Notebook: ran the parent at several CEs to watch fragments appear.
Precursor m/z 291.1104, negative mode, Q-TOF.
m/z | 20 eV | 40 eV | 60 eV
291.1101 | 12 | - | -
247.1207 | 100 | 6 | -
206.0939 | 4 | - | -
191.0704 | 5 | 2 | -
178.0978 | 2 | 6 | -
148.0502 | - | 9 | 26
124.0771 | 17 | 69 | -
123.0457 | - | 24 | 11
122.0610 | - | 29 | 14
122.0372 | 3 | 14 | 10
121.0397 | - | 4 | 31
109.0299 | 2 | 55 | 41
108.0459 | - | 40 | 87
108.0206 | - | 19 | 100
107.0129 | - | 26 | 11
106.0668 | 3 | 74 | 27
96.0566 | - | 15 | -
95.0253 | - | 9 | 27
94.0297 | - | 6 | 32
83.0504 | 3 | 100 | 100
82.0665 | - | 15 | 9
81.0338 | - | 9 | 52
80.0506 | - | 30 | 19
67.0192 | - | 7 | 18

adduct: [M-H]-
fragments: 247.1207 C12H15N4O2-, 124.0771 C7H10NO-, 123.0457 C7H7O2-, 122.0610 C7H8NO-, 122.0372 C5H4N3O-, 121.0397 C6H5N2O-, 108.0459 C6H6NO-, 108.0206 C4H2N3O-
formula: C13H16N4O4
smiles: Cc1noc(C)c1C(C)C(=O)Nc1cnn(CC(=O)O)c1
